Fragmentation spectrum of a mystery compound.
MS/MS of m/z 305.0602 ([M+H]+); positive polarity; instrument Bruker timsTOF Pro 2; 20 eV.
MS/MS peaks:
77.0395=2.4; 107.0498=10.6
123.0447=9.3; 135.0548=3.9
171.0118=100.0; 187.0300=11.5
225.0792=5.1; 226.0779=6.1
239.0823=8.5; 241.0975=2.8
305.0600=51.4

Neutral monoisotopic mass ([M+H]+): 305.0602 - 1.0073 = 304.0529 Da
Q: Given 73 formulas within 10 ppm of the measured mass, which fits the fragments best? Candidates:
C11H13FN2O5S 0.0 ppm, 86%
C10H11F2N4O3P -2.5 ppm, 87%
C14H12N2O4S +3.8 ppm, 85%
Parsimony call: C14H12N2O4S (+3.8 ppm, RDBE 10) beats C10H11F2N4O3P, which covers the fragments equally but needs more heteroatom kinds.
Fragment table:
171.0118 C7H7O3S+, loss of C7H6N2O
135.0548 C7H7N2O+, loss of C7H6O3S
107.0498 C7H7O+, loss of C7H6N2O3S
Final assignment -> N-(1,2-benzoxazol-3-yl)-4-methoxybenzene-1-sulfonamide, C14H12N2O4S, COc1ccc(S(=O)(=O)Nc2noc3ccccc23)cc1
